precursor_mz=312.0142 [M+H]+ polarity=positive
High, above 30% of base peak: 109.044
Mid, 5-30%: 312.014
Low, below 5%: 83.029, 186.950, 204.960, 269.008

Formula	C12H11BrFN3O
Diagnostic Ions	109.044 = fluorobenzyl
Smiles	Cn1cc(Br)c(C(=O)NCc2ccc(F)cc2)n1
Instrument	Orbitrap ID-X
Collision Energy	NCE 15/20/60 merged
